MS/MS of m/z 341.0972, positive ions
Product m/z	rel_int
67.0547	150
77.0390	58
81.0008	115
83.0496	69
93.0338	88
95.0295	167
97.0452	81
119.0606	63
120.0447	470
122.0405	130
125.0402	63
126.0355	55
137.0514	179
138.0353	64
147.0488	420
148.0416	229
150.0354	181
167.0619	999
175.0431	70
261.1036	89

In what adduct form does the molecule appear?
[M+H]+
Which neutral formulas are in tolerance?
C15H17FN2O4S (+1.8 ppm), C20H14F2O3 (-3.5 ppm), C15H18ClFN4S (-7.5 ppm), C20H17ClO3 (+9.7 ppm); 96 CHNOPSFCl formulas within 10 ppm
Which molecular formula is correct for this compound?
C15H17FN2O4S
Write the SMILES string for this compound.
CS(=O)(=O)CC1(Cc2nc(COc3ccccc3F)no2)CC1
Which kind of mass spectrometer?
Bruker timsTOF Pro 2
CE:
20/40/60 eV combined
Collision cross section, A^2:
171.2
